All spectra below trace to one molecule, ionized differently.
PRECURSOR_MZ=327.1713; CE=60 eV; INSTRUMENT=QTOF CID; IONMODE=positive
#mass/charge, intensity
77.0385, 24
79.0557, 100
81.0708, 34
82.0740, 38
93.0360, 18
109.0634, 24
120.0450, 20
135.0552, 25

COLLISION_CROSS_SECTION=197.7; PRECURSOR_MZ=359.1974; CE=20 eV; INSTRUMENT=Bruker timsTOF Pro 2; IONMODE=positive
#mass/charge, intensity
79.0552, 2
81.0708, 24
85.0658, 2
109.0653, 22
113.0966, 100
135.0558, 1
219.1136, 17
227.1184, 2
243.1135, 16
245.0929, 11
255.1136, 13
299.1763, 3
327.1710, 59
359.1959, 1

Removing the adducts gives 358.1902 from 327.1713 as [M+H-CH3OH]+; 358.1901 from 359.1974 as [M+H]+.
FORMULA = C20H26N2O4
FRAGMENTS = from the [M+H-CH3OH]+ precursor, 135.0552 C7H7N2O+; 81.0708 C6H9+; 79.0557 C6H7+; 77.0385 C6H5+
SMILES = COC1(c2nc(-c3ccc(OC4CCOCC4)cc3)no2)CCCCC1
